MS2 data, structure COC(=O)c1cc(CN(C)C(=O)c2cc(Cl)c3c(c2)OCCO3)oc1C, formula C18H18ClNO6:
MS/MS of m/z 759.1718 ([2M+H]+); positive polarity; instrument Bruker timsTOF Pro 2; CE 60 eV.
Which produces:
[
121.0294 (15) "C7H5O2+"
153.0554 (100) "C8H9O3+"
171.0206 (2) "C8H8ClO2+"
183.0211 (5) "C9H8ClO2+"
197.0009 (59) "C9H6ClO3+"
228.0429 (21) "C10H11ClNO3+"
]
